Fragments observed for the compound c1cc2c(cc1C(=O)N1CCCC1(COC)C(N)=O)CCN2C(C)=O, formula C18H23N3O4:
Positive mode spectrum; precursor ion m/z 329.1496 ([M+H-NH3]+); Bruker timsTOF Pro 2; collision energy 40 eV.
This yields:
# major (over 30%)
146.0616
# moderate (5 to 30%)
109.0396; 135.0693; 150.1040; 176.1188; 188.0711
CCS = 185.4
